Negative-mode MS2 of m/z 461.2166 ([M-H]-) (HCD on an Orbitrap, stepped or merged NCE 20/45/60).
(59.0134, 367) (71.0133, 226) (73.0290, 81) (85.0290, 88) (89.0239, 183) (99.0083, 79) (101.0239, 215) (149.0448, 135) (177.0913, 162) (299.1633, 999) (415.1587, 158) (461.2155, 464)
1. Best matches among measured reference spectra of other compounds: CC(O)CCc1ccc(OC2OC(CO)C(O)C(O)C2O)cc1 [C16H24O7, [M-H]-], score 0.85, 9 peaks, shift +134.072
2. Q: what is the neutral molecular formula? C25H34O8
3. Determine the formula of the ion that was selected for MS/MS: C25H33O8-
4. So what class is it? Linear diarylheptanoids
5. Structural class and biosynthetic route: Shikimates and Phenylpropanoids > Diarylheptanoids > Linear diarylheptanoids
6. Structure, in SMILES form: OCC1OC(OC(CCCCc2ccc(O)cc2)CCc2ccc(O)cc2)C(O)C(O)C1O
7. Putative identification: (2r,3r,4s,5s,6r)-2-[1,7-bis(4-hydroxyphenyl)heptan-3-yloxy]-6-(hydroxymethyl)oxane-3,4,5-triol
